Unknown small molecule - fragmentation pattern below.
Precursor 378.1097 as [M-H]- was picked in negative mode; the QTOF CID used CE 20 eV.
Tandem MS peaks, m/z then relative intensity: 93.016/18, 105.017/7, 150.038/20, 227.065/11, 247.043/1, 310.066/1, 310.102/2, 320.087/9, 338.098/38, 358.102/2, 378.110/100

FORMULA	C18H19F2N3O2S
SMILES	N(CCC(O)C(F)F)C(=O)c1cc2c(C)nn(Cc3ccccc3)c2s1
